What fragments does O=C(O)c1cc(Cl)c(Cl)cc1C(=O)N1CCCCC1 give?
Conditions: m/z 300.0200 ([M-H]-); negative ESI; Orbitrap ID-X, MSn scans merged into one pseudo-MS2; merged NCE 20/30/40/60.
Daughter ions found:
144.961/6 | 179.014/2 | 184.077/4 | 220.053/100 | 256.029/31 | 300.019/11
